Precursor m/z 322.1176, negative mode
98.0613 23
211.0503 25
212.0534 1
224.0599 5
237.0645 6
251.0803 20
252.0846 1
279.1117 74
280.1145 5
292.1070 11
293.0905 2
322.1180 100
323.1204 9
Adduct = [M-H]-
Formula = C16H16F3N3O
Fragments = 292.1070 C15H13F3N3-, 279.1117 C15H14F3N2-, 251.0803 C13H10F3N2-, 211.0503 C10H6F3N2-, 98.0613 C5H8NO-
Smiles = CC1CN(c2ccnc3cc(C(F)(F)F)ccc23)CC1C(N)=O
Instrument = Bruker timsTOF Pro 2
Collision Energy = 20 eV
Ccs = 175.1
